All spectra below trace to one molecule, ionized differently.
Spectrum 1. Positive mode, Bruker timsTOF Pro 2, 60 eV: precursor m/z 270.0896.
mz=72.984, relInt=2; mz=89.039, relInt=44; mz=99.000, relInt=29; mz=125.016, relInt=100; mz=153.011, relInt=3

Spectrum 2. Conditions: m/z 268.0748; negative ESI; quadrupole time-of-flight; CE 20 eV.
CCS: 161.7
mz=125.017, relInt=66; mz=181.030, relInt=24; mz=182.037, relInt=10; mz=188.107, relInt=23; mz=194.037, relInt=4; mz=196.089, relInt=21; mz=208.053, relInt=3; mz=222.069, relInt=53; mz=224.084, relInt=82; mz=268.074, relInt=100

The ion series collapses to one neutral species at 269.0823 from 270.0896 as [M+H]+; 269.0821 from 268.0748 as [M-H]-.
formula: C13H16ClNO3
fragments: from the [M-H]- precursor, 224.084 C12H15ClNO-, 222.069 C12H13ClNO-, 196.089 C11H15ClN-, 188.107 C12H14NO-, 125.017 C7H6Cl-
smiles: CCC(C(=O)O)N(C)C(=O)c1cccc(Cl)c1C
